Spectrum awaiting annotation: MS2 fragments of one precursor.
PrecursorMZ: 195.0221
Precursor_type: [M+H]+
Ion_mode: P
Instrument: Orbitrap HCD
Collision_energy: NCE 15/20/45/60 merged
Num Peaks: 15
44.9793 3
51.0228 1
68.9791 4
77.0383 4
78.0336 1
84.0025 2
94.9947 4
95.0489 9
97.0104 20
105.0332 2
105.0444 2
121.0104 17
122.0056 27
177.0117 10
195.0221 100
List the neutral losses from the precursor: H2O (water) to 177.0117. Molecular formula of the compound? C8H6N2O2S. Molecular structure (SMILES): O=C(O)c1cc(-c2cccs2)[nH]n1.
